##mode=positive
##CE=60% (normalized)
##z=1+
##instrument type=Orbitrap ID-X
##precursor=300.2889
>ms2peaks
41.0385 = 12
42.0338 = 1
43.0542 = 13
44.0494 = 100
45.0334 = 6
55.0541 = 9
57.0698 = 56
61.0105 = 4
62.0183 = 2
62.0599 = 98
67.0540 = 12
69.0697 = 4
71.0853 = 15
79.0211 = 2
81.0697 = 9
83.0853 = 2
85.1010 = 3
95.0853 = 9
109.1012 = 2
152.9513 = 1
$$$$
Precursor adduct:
[M+H]+
Give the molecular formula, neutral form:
C18H37NO2
Putative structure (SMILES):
CCCCCCCCCCCCCCCC(=O)NCCO
Name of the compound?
Palmitoylethanolamide
